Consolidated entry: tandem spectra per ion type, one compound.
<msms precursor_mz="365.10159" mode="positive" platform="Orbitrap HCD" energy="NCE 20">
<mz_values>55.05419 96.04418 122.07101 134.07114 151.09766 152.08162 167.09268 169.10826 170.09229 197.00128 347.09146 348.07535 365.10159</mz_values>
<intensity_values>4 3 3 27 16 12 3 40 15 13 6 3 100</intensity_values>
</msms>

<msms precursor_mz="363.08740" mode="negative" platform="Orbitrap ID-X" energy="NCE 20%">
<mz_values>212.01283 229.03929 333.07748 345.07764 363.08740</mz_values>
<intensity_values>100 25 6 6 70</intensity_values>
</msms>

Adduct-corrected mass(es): 364.0943 from 365.10159 as [M+H]+; 364.0947 from 363.08740 as [M-H]-.
{"formula": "C14H16N6O4S", "fragments": "from the [M+H]+ precursor, 197.00128 C7H5N2O3S+, 169.10826 C7H13N4O+, 152.08162 C7H10N3O+, 151.09766 C7H11N4+, 134.07114 C7H8N3+", "smiles": "O=c1[nH]c2ccc(S(=O)(=O)NCc3nc(C4CCCO4)n[nH]3)cc2[nH]1", "name": "2-oxo-N-{[5-(oxolan-2-yl)-4H-1,2,4-triazol-3-yl]methyl}-2,3-dihydro-1H-1,3-benzodiazole-5-sulfonamide"}
